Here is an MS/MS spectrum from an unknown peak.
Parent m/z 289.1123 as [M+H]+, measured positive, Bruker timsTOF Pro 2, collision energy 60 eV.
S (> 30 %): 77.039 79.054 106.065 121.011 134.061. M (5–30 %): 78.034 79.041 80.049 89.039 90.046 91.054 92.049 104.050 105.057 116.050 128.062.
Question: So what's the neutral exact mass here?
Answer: 288.1045
Question: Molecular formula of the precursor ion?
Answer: C14H17N4OS+
Question: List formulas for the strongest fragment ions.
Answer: 106.065 C7H8N+, 79.054 C6H7+, 77.039 C6H5+
Question: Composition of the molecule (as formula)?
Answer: C14H16N4OS
Question: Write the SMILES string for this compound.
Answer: C=CCn1c(C)nnc1SCc1cccc(C(N)=O)c1
Question: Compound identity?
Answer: 3-({[5-methyl-4-(prop-2-en-1-yl)-4H-1,2,4-triazol-3-yl]sulfanyl}methyl)benzamide
